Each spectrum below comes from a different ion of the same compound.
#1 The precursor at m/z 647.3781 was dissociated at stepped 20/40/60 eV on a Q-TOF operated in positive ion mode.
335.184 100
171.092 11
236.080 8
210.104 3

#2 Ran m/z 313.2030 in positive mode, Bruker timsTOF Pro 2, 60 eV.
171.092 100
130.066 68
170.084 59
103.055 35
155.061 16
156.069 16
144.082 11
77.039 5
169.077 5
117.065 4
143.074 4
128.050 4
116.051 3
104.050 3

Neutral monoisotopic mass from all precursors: 312.1944 from 647.3781 as [2M+Na]+, 312.1957 from 313.2030 as [M+H]+.
Elemental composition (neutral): C18H24N4O
Which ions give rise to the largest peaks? from the [2M+Na]+ precursor, 335.184 C18H24N4NaO+, 236.080 C12H11N3NaO+, 171.092 C11H11N2+
Structural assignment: Cn1ccnc1C(NC(=O)NC1CCCCC1)c1ccccc1
Identify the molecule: 3-cyclohexyl-1-[(1-methyl-1H-imidazol-2-yl)(phenyl)methyl]urea
